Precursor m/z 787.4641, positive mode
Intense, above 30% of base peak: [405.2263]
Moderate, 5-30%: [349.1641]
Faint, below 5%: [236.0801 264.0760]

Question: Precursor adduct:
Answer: [2M+Na]+
Question: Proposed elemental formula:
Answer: C22H30N4O2
Question: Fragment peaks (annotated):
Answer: 405.2263 C22H30N4NaO2+, 349.1641 C18H22N4NaO2+
Question: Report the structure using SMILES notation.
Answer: CC(C)(C)n1nccc1C(=O)NC(Cc1ccccc1)C(=O)N1CCCCC1
Question: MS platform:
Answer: Bruker timsTOF Pro 2
Question: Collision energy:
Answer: 20/40/60 eV combined
Question: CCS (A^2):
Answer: 283.0
